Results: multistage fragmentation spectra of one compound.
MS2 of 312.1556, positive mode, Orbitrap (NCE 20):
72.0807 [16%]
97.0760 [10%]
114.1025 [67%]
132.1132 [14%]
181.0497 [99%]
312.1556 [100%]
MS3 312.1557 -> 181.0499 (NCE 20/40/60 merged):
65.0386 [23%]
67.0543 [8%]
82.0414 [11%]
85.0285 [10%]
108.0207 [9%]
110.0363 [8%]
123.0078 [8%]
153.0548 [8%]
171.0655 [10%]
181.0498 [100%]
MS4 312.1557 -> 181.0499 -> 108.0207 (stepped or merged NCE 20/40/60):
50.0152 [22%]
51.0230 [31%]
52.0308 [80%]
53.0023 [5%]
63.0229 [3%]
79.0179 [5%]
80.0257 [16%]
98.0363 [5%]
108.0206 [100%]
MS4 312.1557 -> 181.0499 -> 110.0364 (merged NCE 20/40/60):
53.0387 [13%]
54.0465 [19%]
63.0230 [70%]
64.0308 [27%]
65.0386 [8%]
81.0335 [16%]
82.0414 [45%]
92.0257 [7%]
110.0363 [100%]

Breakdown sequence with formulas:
C14H22N3O5+ -(C5H13N3O)-> C9H9O4+ -(C3H5O2)-> C6H4O2+
C14H22N3O5+ -(C5H13N3O)-> C9H9O4+ -(C3H3O2)-> C6H6O2+
Question: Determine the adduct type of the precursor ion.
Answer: [M+H]+
Question: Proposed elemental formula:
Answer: C14H21N3O5
Question: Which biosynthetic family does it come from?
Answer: Shikimates and Phenylpropanoids / Phenolic acids (C6-C1) / Simple phenolic acids
Question: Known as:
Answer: Leonurine
Question: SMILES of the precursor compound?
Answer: COc1cc(C(=O)OCCCCN=C(N)N)cc(OC)c1O
